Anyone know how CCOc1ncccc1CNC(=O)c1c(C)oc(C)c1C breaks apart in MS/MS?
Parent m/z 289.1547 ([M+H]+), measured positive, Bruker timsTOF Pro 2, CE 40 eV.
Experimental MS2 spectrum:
137.0603 (100, C8H9O2+), 136.0762 (3, C8H10NO+), 109.0651 (11, C7H9O+), 108.0446 (26, C6H6NO+), 95.0493 (13, C6H7O+), 92.0495 (3, C6H6N+), 80.0495 (9, C5H6N+), 67.0543 (6, C5H7+)
